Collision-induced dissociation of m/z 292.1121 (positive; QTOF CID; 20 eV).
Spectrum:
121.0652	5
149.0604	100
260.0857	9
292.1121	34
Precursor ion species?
[M+H]+
What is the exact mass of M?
291.1041
What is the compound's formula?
C14H17N3O2S
Give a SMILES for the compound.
COC(=O)c1ccc(CSc2nc(C(C)C)n[nH]2)cc1
